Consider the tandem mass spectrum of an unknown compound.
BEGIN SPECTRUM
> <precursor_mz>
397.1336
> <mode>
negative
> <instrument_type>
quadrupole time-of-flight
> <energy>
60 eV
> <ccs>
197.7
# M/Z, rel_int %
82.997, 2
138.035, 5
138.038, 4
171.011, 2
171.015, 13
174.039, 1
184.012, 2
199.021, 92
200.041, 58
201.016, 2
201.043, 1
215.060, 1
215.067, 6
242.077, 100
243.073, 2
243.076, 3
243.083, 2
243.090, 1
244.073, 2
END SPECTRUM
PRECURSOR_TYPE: [M-H]-
State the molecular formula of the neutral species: C20H22N4O3S
Proposed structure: C=CCNC(=O)C(C)OC(=O)c1cc(-c2cccs2)nc2c1cnn2C(C)C
